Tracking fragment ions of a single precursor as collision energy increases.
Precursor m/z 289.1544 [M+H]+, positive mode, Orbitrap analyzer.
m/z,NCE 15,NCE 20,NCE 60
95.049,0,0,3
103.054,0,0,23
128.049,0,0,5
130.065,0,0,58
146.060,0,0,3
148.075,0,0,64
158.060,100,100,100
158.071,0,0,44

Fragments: 158.060 C10H8NO+; 130.065 C9H8N+
Formula: C16H20N2O3
Smiles: c1cc2cc(C(=O)NC(C(=O)O)C(C)CC)ccc2n1C
